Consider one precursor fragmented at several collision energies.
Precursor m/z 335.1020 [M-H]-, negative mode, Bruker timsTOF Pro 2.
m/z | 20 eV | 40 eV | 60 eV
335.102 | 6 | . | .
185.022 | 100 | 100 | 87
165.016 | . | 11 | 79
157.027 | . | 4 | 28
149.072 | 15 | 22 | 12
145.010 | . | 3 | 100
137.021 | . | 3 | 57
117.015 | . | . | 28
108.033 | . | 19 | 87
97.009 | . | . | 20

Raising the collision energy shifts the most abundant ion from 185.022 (C9H4F3O-) to 145.010 (C9H2FO-).
1. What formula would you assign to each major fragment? 185.022 C9H4F3O-, 165.016 C9H3F2O-, 157.027 C8H4F3-, 149.072 C8H9N2O-, 145.010 C9H2FO-, 137.021 C8H3F2-, 117.015 C8H2F-, 108.033 C5H4N2O-
2. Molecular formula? C17H15F3N2O2
3. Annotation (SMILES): CC1CN(C(=O)Cc2ccc(C(F)(F)F)cc2)c2cccnc2O1
